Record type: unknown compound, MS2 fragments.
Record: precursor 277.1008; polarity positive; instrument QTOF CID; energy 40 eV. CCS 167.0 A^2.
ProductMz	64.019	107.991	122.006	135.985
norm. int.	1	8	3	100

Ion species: [M+H]+
What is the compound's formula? C14H16N2O2S
Translate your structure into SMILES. CC1CN(C(=O)c2ccc(C#N)s2)CC(C2CC2)O1
